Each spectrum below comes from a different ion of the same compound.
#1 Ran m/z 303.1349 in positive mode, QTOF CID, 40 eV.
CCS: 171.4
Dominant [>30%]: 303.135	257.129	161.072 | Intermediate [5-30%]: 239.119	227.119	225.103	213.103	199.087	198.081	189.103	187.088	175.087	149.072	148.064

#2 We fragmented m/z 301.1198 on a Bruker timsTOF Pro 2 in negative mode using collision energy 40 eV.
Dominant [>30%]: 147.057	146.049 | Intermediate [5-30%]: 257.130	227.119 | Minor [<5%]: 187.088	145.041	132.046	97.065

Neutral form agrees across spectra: 302.1276 from 303.1349 as [M+H]+, 302.1271 from 301.1198 as [M-H]-.
FORMULA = C16H18N2O4
FRAGMENTS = from the [M-H]- precursor, 257.130 C15H17N2O2-; 227.119 C14H15N2O-; 147.057 C8H7N2O-; 146.049 C8H6N2O-; 145.041 C8H5N2O-
SMILES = Cc1ccc2oc(N3CC4COCCC4(C(=O)O)C3)nc2c1
NAME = rac-(3aR,7aR)-2-(5-methyl-1,3-benzoxazol-2-yl)-octahydropyrano[3,4-c]pyrrole-7a-carboxylic acid
